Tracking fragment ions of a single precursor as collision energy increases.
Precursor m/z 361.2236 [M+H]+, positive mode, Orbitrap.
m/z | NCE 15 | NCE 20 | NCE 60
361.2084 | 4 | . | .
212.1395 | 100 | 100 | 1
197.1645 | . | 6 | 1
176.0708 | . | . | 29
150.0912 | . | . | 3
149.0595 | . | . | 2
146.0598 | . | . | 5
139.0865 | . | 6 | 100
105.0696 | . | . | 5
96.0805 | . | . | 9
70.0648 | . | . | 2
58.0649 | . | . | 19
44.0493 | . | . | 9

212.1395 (C10H18N3O2+) is most intense at low collision energy but is overtaken by 139.0865 (C7H11N2O+) at high collision energy.
Q: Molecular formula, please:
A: C19H28N4O3
Q: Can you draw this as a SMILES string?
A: COc1cccc2c1CN(C(=O)NC1CCN(CC(=O)N(C)C)CC1)C2
